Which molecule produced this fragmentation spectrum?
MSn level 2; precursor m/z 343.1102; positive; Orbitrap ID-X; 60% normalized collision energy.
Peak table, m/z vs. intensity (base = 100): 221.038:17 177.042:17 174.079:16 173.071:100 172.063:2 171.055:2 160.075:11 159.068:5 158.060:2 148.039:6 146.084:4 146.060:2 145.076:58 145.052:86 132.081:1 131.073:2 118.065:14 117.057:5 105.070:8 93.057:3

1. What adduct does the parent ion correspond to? [M+H]+
2. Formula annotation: C18H18N2O3S
3. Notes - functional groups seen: sulfonamide, benzene ring, pyridine, furan
4. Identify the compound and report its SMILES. Cc1cccc(CS(=O)(=O)NCc2ccc(-c3ccco3)nc2)c1
